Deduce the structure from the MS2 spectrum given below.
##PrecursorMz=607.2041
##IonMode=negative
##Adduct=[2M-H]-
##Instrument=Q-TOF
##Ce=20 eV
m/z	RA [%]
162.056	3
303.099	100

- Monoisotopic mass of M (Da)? 304.1059
- Main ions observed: 303.099 C15H15N2O5-; 162.056 C9H8NO2-
- Formula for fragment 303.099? C15H15N2O5-
- Deduce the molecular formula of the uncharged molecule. C15H16N2O5
- IHD? 9
- Propose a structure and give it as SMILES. CCOc1cc(C#N)ccc1OC1CCN(CC(=O)O)C1=O
